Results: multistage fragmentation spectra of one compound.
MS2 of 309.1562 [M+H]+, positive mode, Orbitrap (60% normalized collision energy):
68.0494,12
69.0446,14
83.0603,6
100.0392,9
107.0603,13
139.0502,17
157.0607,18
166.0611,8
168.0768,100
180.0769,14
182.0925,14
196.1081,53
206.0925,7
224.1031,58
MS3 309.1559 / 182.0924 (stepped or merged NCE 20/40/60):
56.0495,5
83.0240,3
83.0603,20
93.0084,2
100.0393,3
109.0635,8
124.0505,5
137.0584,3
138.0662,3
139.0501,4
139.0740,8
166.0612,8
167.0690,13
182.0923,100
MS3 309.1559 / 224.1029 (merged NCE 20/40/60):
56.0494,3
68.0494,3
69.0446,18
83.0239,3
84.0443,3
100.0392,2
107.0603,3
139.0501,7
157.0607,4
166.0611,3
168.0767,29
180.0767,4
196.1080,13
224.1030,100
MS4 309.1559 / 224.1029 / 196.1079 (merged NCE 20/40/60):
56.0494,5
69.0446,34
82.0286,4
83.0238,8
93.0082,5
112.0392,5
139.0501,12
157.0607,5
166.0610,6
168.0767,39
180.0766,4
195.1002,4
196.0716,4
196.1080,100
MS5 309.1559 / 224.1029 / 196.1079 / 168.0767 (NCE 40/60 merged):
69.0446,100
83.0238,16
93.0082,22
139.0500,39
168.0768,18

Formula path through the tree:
C14H21N4O4+, minus C6H9NO2 gives C8H12N3O2+
C14H21N4O4+, minus C4H7NO gives C10H14N3O3+, minus CO gives C9H14N3O2+, minus C2H4 gives C7H10N3O2+
Question: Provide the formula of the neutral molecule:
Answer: C14H20N4O4
Question: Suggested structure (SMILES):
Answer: COc1cc(OC)nc(N2CCOC(C(=O)NC3CC3)C2)n1
Question: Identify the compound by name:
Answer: N-cyclopropyl-4-(4,6-dimethoxypyrimidin-2-yl)morpholine-2-carboxamide
